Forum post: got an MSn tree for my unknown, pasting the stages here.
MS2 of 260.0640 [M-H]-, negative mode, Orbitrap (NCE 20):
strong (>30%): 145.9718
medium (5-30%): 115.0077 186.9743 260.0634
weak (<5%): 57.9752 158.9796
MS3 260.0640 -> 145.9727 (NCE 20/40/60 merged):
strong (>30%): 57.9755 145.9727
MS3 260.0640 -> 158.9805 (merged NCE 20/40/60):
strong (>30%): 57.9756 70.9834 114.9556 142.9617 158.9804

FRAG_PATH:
C8H14N5OS2- -(C6H12NO)-> C2H2N4S2-
C8H14N5OS2- -(C5H11NO)-> C3H3N4S2-
What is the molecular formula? C8H15N5OS2
Structure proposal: CCN(CC)C(=O)CSc1n[nH]c(=S)n1N
